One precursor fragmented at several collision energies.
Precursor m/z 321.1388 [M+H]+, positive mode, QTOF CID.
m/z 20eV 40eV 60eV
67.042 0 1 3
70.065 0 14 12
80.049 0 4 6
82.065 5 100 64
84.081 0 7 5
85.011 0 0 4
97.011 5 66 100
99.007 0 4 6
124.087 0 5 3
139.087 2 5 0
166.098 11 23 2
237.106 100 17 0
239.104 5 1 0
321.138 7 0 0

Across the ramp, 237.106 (C12H17N2OS+) is the base peak at the low end and 97.011 (C5H5S+) at the high end.
1. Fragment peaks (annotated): 237.106 C12H17N2OS+; 166.098 C8H12N3O+; 97.011 C5H5S+; 82.065 C5H8N+; 70.065 C4H8N+
2. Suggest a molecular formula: C15H20N4O2S
3. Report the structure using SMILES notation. Cc1nc(C2CCCN2CC(=O)N(C)Cc2ccsc2)no1
4. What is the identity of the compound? N-methyl-2-[2-(5-methyl-1,2,4-oxadiazol-3-yl)pyrrolidin-1-yl]-N-[(thiophen-3-yl)methyl]acetamide
